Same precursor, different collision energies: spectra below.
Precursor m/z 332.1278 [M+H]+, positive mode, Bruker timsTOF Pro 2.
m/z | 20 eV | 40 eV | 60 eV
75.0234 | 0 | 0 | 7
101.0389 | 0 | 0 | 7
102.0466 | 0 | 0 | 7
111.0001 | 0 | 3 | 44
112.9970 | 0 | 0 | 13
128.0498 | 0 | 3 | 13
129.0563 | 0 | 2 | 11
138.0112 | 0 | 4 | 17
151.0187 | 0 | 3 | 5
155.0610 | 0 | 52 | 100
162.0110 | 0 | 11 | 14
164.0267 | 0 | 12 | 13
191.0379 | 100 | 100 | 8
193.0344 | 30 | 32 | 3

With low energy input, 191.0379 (C10H8ClN2+) is the prominent product ion; with high energy input, 155.0610 (C10H7N2+) is.
- Annotate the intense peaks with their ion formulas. 191.0379 C10H8ClN2+, 162.0110 C9H5ClN+, 155.0610 C10H7N2+, 128.0498 C9H6N+, 111.0001 C6H4Cl+
- Which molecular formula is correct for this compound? C16H18ClN5O
- Suggested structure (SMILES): CCCCc1nnc(NCc2cnn(-c3ccc(Cl)cc3)c2)o1
